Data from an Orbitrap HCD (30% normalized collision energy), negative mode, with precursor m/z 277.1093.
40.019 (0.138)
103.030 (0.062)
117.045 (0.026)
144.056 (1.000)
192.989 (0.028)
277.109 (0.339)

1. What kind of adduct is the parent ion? [M-H]-
2. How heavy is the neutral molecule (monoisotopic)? 278.1168
3. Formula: C16H14N4O
4. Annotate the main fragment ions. 144.056 C8H6N3-, 40.019 C2H2N-
5. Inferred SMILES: c1cnccc1-c1cc(C(=O)NCc2ccccc2)[nH]n1
